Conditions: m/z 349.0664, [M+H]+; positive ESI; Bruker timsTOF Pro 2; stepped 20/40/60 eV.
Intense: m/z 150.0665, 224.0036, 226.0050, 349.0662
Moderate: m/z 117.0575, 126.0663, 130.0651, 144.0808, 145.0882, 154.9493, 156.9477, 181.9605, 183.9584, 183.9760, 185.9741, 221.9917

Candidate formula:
C15H17BrN4O
Substance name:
3-{[1-(4-bromophenyl)pyrrolidin-3-yl]amino}-1-methyl-1,2-dihydropyrazin-2-one
Elucidated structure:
Brc1ccc(N2CCC(Nc3nccn(C)c3=O)C2)cc1
